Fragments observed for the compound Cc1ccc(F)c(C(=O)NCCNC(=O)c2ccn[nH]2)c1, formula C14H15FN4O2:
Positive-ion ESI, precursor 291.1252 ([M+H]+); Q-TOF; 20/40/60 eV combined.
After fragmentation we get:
s (over 30%)	109.0452 137.0399 180.0824
m (5 to 30%)	83.0294 94.0404 95.0245 138.0662 179.0980 291.1255
w (up to 5%)	136.0548 137.0822
